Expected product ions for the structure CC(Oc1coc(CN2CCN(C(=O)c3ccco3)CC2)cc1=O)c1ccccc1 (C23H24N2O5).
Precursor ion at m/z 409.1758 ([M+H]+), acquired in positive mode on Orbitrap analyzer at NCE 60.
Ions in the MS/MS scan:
Abundant, above 30% of base peak | 95.013 [C5H3O2+], 105.070 [C8H9+]
Less abundant, 5-30% | 79.054 [C6H7+], 97.028 [C5H5O2+], 125.023 [C6H5O3+], 138.055 [C7H8NO2+], 164.071 [C9H10NO2+]
Low abundance, below 5% | 83.060 [C4H7N2+], 103.054 [C8H7+], 262.072
